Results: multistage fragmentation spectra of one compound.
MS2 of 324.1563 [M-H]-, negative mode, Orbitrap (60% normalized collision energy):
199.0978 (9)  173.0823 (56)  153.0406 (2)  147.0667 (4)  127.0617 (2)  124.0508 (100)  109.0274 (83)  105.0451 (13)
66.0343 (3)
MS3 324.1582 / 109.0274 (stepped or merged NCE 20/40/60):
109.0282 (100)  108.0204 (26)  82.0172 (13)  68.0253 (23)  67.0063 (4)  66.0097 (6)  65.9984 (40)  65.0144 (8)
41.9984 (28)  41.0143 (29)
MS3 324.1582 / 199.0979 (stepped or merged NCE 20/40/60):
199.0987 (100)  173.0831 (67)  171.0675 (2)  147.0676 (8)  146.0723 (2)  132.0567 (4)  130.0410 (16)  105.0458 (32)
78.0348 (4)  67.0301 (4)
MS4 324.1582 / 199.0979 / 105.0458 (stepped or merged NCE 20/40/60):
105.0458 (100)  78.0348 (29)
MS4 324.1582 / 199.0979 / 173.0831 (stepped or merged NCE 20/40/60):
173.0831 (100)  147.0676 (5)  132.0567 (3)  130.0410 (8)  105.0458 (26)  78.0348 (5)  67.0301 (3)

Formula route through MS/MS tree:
C16H18N7O-, minus C5H7N3O gives C11H11N4-, minus C5H6N2 gives C6H5N2-
C16H18N7O-, minus C5H7N3O gives C11H11N4-, minus C2H2 gives C9H9N4-
1. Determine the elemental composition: C16H19N7O
2. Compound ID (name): 4-methoxy-6-(4-{6-methyl-5H-pyrrolo[3,2-d]pyrimidin-4-yl}piperazin-1-yl)pyrimidine
3. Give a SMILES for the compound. C1CN(c2cc(OC)ncn2)CCN1c1ncnc2cc(C)[nH]c12
